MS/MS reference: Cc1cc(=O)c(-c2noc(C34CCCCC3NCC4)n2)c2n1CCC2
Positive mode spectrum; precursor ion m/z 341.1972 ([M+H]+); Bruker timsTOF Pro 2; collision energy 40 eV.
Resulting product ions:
95.086;3 (C7H11+) | 124.112;33 (C8H14N+) | 175.087;10 (C10H11N2O+) | 190.098;100 (C10H12N3O+) | 216.077;6 (C11H10N3O2+) | 341.197;10 (C19H25N4O2+)
Ion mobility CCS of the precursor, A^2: 183.5
